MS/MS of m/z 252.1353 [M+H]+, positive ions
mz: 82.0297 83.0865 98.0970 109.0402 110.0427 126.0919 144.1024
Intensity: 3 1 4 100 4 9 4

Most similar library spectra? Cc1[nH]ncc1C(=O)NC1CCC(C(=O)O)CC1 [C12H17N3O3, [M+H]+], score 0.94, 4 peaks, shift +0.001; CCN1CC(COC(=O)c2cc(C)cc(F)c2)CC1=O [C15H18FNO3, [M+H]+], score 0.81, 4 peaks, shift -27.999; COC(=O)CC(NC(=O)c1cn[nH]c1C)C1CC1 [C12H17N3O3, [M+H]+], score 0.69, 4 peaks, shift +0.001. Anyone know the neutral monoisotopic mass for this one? 251.1270. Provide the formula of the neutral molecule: C12H17N3O3. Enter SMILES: Cc1[nH]ncc1C(=O)N1CCC(C(=O)O)CC1C. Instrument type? Bruker timsTOF Pro 2. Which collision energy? 40 eV. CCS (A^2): 157.6.
